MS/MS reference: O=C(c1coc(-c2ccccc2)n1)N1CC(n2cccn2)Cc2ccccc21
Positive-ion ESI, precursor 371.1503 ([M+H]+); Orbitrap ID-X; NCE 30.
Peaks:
303.1133:31[C19H15N2O2+] 285.1027:4[C19H13N2O+] 240.0771:4 190.0500:98 182.0602:15 158.0602:3[C10H8NO+] 132.0808:100[C9H10N+] 130.0652:14[C9H8N+] 105.0335:21
